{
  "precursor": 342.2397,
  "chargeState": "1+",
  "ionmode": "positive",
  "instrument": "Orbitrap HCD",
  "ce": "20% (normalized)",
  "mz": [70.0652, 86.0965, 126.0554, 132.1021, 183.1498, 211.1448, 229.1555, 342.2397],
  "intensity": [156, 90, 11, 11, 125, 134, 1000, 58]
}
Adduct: [M+H]+
Neutral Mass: 341.2315
Precursor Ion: C17H32N3O4+
Fragments: 229.1555 C11H21N2O3+, 211.1448 C11H19N2O2+, 183.1498 C10H19N2O+, 86.0965 C5H12N+, 70.0652 C4H8N+
Diagnostic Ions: 86.0965 = leucine/isoleucine immonium, 70.0652 = pyrrolinium (proline/pyrrolidine immonium)
Formula: C17H31N3O4
Rdbe: 4
Class: Carboxylic acids and derivatives / Amino acids, peptides, and analogues
Np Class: Amino acids and Peptides > Small peptides
Groups: carboxylic acid, amide, primary amine, pyrrolidine
Smiles: CCC(C)C(N)C(=O)N1CCCC1C(=O)NC(C(=O)O)C(C)CC
Name: diprotin A
